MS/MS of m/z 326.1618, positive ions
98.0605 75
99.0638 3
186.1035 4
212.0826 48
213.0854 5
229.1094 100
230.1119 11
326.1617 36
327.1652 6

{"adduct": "[M+H]+", "formula": "C17H19N5O2", "smiles": "C1(NC(=O)c2ccc(-c3nc(C4CC4)n[nH]3)cc2)CC(=O)N(C)C1", "instrument": "Bruker timsTOF Pro 2", "collision_energy": "20 eV", "ccs": "190.3"}
